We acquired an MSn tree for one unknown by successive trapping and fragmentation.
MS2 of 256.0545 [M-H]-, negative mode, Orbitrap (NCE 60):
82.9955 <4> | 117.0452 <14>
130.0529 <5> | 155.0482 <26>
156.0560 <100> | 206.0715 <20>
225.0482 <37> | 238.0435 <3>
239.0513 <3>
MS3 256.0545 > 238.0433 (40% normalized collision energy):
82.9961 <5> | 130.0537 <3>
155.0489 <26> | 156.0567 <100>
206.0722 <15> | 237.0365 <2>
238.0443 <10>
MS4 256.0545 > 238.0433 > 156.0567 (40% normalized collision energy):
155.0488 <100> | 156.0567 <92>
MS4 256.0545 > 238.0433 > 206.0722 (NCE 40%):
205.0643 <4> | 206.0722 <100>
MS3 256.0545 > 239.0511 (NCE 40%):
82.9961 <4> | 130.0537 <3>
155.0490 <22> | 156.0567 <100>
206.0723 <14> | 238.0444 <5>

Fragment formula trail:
C13H10N3OS- -(H2O)-> C13H8N3S- -(C4H2S)-> C9H6N3-
C13H10N3OS- -(H2O)-> C13H8N3S- -(S)-> C13H8N3-
C13H10N3OS- -(HO)-> C13H9N3S-
Q: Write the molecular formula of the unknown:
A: C13H11N3OS
Q: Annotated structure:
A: c1(C(Cc2nc3ccccc3[nH]2)=NO)cccs1
